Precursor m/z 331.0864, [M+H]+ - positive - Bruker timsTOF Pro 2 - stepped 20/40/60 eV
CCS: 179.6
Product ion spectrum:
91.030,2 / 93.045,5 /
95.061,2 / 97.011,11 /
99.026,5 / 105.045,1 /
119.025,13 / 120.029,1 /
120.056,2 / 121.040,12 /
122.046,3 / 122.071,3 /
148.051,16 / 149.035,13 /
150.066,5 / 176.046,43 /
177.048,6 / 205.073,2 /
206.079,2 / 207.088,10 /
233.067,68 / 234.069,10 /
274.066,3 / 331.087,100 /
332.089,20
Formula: C15H14N4O3S
Smiles: c1(CC(=O)Nc2cnc3c(c2)c(=O)n(C)c(=O)n3C)cccs1
